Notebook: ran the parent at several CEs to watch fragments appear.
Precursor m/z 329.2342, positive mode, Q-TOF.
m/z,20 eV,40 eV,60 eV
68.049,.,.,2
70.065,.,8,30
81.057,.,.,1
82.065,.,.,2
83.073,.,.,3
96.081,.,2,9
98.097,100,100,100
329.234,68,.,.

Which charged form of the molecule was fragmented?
[M+H]+
Top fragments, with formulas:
98.097 C6H12N+; 70.065 C4H8N+
Neutral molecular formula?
C19H28N4O
Name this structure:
2-{2-[4-(1-methylpiperidin-3-yl)piperazin-1-yl]ethoxy}benzonitrile
Propose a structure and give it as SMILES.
CN1CCCC(N2CCN(CCOc3ccccc3C#N)CC2)C1
